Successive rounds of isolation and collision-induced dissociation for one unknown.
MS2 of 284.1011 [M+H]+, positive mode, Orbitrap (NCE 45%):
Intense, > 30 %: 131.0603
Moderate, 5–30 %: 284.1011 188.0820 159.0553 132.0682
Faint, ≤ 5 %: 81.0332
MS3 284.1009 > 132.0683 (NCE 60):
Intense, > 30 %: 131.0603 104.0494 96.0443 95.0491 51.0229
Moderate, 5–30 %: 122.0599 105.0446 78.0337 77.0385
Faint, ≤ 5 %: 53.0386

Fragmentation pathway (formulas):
C13H13F3N3O+ -(C5H5F3NO)-> C8H8N2+
Formula	C13H12F3N3O
Smiles	O=C(Cc1c[nH]c2ncccc12)N1CC(C(F)(F)F)C1
